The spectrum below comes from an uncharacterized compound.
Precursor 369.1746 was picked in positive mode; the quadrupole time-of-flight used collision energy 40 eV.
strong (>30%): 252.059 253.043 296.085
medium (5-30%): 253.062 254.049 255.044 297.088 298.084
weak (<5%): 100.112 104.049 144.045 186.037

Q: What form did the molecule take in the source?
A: [M+H]+
Q: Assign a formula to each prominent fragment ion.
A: 296.085 C16H14N3OS+, 253.043 C14H9N2OS+, 252.059 C14H10N3S+, 100.112 C6H14N+
Q: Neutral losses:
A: C4H11N (diethylamine) to 296.085
Q: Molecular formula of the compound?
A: C20H24N4OS
Q: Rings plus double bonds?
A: 11
Q: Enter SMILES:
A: CCN(CC)CCNC(=O)c1cn(-c2ccccc2)nc1-c1cccs1
